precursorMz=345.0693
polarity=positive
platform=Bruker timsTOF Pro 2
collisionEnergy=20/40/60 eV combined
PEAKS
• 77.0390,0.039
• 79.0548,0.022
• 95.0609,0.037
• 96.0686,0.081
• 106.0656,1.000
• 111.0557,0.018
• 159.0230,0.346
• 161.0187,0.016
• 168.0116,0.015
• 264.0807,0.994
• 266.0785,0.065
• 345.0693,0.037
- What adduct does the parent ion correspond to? [M+H]+
- Provide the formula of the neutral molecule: C12H16N4O4S2
- In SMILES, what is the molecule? Cc1n[nH]c(C)c1S(=O)(=O)Nc1ccc(CS(N)(=O)=O)cc1
